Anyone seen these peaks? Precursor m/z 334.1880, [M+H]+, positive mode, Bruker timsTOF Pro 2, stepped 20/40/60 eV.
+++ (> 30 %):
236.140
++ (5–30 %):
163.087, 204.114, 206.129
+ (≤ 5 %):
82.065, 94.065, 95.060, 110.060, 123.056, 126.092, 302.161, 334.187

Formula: C16H23N5O3
Smiles: CCc1noc(CN2CCC(OC)(c3nc(C4CC4)no3)CC2)n1
